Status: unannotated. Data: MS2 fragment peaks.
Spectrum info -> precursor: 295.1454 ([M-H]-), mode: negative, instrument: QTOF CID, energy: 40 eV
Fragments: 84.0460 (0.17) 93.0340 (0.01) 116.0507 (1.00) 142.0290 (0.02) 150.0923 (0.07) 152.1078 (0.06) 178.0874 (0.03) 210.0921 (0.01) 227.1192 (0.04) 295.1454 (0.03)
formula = C18H20N2O2
rdbe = 10
groups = amide; benzene ring; piperidine; alkyne
smiles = C#Cc1cccc(NC(=O)C2CCN(C(=O)C3CC3)CC2)c1
